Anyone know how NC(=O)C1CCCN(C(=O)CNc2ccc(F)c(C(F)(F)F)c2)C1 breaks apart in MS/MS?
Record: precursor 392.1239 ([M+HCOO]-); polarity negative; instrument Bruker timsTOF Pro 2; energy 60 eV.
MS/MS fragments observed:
intense, above 30% of base peak: m/z 163.017
moderate, 5-30%: m/z 98.061,127.087,172.038,178.028,188.012,190.029,192.045,217.041,218.022,235.050
faint, below 5%: m/z 143.012
